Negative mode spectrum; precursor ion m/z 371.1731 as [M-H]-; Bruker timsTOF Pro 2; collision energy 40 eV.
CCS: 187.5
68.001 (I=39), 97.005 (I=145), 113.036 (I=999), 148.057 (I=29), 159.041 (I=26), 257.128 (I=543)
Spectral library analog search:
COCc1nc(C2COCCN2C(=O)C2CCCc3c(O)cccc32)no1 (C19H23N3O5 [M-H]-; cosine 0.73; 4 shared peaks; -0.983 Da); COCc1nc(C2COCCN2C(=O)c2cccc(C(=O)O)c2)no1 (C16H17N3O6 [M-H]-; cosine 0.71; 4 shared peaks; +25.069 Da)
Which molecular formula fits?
C19H24N4O4
SMILES:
COCc1nc(C2CCCCCN2C(=O)c2cccc(NC(C)=O)c2)no1
